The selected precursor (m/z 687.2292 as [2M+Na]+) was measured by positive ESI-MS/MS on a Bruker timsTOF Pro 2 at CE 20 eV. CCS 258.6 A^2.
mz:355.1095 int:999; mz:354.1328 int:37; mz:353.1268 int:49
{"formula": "C17H20N2O3S"}
